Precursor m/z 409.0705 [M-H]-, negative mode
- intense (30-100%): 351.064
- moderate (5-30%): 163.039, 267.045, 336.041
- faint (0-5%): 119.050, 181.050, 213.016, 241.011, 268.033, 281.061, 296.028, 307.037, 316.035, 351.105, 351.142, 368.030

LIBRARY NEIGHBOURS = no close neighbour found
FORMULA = C20H14F4O5
FRAGMENTS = 351.064 C18H11F4O3-
GROUPS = carboxylic acid, benzene ring, trifluoromethyl, aryl fluoride
SMILES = CCc1cc2c(=O)c(-c3ccc(F)cc3)c(C(F)(F)F)oc2cc1OCC(=O)O
INSTRUMENT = Orbitrap ID-X
COLLISION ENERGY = 60% (normalized)
